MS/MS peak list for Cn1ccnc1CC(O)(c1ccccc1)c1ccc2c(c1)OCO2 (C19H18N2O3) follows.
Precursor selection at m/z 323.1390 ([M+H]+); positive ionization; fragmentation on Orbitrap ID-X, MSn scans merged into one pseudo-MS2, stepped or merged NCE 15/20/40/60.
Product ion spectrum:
        mass    Rel. Int.
=========================
      83.060            4
     115.054            2
     135.044            4
     155.060            5
     156.068            2
     165.070           16
     170.084            9
     183.092            4
     185.071            3
     193.065            4
     214.074           17
     223.075            5
     247.123            7
     275.118            2
     305.128          100
     323.138            5
